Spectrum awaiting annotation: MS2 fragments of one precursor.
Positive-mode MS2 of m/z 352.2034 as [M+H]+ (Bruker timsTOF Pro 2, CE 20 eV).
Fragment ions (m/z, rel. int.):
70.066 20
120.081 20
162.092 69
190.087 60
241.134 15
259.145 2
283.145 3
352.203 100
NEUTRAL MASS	351.1947
PRECURSOR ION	C21H26N3O2+
FRAGMENTS	241.134 C15H17N2O+; 190.087 C11H12NO2+; 162.092 C10H12NO+; 120.081 C8H10N+; 70.066 C4H8N+
DIAGNOSTIC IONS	120.081 = phenylalanine immonium; 70.066 = pyrrolinium (proline/pyrrolidine immonium)
FORMULA	C21H25N3O2
RDBE	11
GROUPS	amide, secondary amine, benzene ring, pyrrolidine
SMILES	O=C(CC1CCCN1)NC(Cc1ccccc1)C(=O)Nc1ccccc1
